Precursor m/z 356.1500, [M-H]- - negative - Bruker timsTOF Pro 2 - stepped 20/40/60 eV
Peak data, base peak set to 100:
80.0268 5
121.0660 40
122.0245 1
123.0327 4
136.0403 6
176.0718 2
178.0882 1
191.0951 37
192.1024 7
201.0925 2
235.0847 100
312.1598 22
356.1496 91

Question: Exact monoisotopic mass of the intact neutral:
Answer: 357.1576
Question: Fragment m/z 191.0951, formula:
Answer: C11H13NO2-
Question: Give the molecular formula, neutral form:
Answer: C20H23NO5
Question: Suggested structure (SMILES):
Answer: Cc1ccc(OCc2ccc(C(=O)N3CCCC(C(=O)O)C3)o2)c(C)c1
Question: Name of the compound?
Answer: 1-{5-[(2,4-dimethylphenoxy)methyl]furan-2-carbonyl}piperidine-3-carboxylic acid
